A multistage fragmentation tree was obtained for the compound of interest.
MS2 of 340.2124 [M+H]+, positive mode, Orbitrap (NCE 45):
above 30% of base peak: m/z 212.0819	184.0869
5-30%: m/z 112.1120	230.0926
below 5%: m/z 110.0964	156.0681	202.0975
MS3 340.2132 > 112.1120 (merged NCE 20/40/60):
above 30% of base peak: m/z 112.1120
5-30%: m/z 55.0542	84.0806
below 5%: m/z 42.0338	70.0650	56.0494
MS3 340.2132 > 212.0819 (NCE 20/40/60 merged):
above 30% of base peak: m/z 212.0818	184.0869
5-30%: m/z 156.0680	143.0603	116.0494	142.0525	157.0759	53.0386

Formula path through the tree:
C19H26N5O+ -(C12H12N4O)-> C7H14N+
C19H26N5O+ -(C7H16N2)-> C12H10N3O+
Formula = C19H25N5O
Smiles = Cc1ccc(Nc2cccc(C(=O)NCC3(C)CCNCC3)c2)nn1
